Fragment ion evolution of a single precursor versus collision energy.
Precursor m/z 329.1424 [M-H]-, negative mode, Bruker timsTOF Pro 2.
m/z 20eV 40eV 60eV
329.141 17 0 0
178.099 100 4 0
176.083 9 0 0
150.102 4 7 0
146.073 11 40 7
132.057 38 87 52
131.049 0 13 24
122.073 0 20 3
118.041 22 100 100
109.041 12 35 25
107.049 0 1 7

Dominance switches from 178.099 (C9H12N3O-) to 118.041 (C6H4N3-) across the collision energy range.
{"fragments": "178.099 C9H12N3O-; 146.073 C8H8N3-; 132.057 C7H6N3-; 122.073 C6H8N3-; 118.041 C6H4N3-", "formula": "C17H19FN4O2", "smiles": "O=C(NCc1cccc(F)c1)Nc1cccnc1N1CCOCC1"}
